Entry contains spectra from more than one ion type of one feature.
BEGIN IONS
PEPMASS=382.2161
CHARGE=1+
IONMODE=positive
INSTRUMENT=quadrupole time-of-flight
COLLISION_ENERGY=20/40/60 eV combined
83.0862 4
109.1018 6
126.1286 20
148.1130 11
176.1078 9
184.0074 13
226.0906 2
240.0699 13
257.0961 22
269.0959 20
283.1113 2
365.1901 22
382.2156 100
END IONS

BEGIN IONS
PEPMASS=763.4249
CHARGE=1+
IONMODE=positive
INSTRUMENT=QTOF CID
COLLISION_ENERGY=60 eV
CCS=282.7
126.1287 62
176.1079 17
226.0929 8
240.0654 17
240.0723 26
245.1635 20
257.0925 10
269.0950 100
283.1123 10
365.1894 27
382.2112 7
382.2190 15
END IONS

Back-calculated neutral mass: 381.2088 from 382.2161 as [M+H]+, 381.2088 from 763.4249 as [2M+H]+.
What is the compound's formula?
C19H31N3O3S
Major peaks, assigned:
from the [M+H]+ precursor, 365.1901 C19H29N2O3S+; 269.0959 C12H17N2O3S+; 240.0699 C11H14NO3S+; 184.0074 C7H6NO3S+; 126.1286 C8H16N+
In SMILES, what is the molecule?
CCN(CC)C(=O)c1ccc(S(=O)(=O)NC(CN)C2CCCCC2)cc1
